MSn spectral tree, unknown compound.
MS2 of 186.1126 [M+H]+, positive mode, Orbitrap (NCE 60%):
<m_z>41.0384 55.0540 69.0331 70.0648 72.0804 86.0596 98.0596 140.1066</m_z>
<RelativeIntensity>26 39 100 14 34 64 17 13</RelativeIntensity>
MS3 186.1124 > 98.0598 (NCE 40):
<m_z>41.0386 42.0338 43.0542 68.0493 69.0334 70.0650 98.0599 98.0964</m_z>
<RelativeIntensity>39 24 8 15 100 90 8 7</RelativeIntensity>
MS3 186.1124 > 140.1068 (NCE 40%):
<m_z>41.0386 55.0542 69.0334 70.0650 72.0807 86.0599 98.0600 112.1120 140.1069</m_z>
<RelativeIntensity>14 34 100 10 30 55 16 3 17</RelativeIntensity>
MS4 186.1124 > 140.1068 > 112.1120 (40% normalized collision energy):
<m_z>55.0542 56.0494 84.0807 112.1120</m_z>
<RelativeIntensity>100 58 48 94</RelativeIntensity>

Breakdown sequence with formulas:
C9H16NO3+ -(C4H8O2)-> C5H8NO+
C9H16NO3+ -(CH2O2)-> C8H14NO+ -(CO)-> C7H14N+
1. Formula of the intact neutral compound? C9H15NO3
2. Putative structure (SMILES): C1CCN(C(C(=O)O)C(C)C)C1=O
